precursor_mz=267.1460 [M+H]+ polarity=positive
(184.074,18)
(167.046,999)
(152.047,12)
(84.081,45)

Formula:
C12H18N4O3
Which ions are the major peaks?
167.046 C7H7N2O3+; 84.081 C5H10N+
How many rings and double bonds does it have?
6
Suggested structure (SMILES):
COc1ncnc(OC)c1C(=O)NC1CCNCC1
Which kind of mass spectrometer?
Bruker timsTOF Pro 2
Energy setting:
40 eV
CCS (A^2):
162.7
